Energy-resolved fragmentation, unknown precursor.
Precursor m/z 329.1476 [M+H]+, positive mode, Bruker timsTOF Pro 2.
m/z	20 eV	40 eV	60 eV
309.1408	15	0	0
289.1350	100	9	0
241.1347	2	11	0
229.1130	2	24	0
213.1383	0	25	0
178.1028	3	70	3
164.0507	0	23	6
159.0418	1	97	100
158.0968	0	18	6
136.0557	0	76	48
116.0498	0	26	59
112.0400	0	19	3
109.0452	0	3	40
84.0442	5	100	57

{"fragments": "309.1408 C16H19F2N2O2+, 289.1350 C16H18FN2O2+, 213.1383 C14H17N2+, 178.1028 C11H13FN+, 158.0968 C11H12N+, 112.0400 C5H6NO2+, 109.0452 C7H6F+, 84.0442 C4H6NO+", "formula": "C16H19F3N2O2", "smiles": "c1cc(C(F)(F)F)cc(C(C)(C)CNC(=O)C2CCC(=O)N2)c1", "name": "N-{2-methyl-2-[3-(trifluoromethyl)phenyl]propyl}-5-oxopyrrolidine-2-carboxamide"}
